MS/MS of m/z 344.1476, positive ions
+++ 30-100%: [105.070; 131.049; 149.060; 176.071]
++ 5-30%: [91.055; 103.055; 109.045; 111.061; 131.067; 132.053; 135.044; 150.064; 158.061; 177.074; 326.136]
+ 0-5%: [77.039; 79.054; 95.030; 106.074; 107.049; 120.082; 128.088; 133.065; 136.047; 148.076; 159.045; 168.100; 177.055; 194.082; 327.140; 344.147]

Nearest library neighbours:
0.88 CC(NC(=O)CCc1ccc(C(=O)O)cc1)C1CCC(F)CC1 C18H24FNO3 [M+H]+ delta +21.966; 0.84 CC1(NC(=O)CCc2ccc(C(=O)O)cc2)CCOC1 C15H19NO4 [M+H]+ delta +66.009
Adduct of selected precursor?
[M+H]+
Monoisotopic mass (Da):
343.1395
Which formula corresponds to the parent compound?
C17H20F3NO3
Canonical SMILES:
O=C(CCc1ccc(C(=O)O)cc1)NC1CCCC(C(F)(F)F)C1
Instrument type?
Bruker timsTOF Pro 2
Which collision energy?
40 eV
CCS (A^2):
181.4
